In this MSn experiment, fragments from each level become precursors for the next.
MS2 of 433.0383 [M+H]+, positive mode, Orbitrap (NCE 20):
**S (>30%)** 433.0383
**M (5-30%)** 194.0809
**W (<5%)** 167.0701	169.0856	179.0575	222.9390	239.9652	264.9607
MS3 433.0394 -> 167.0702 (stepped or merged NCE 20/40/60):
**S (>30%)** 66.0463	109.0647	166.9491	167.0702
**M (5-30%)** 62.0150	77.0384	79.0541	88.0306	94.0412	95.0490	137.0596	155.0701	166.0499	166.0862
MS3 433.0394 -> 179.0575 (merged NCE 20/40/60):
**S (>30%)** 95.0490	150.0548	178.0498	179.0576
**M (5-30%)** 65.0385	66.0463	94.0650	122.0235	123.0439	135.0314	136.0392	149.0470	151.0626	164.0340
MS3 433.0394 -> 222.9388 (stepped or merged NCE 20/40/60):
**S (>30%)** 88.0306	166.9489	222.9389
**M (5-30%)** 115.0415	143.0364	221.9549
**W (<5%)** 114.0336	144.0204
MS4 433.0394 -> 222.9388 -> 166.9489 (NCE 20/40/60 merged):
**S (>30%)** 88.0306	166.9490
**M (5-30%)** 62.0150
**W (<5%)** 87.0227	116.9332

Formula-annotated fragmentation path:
C19H18BrN2O5+ -(C10H7BrN2O2)-> C9H11O3+
C19H18BrN2O5+ -(C10H9BrNO2)-> C9H9NO3+
C19H18BrN2O5+ -(C10H14N2O3)-> C9H4BrO2+ -(C2O2)-> C7H4Br+
{"formula": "C19H17BrN2O5", "name": "5-bromo-N'-[(E)-(2,4,6-trimethoxyphenyl)methylidene]-1-benzofuran-2-carbohydrazide", "smiles": "COc1cc(OC)c(C=NNC(=O)c2cc3cc(Br)ccc3o2)c(OC)c1"}
